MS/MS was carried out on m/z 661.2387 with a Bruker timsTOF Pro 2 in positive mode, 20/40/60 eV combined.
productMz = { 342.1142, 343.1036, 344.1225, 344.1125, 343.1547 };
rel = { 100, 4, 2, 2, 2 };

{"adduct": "[2M+Na]+", "neutral_mass": "319.1242", "formula": "C17H21NO3S", "precursor_ion": "C34H42N2NaO6S2+"}
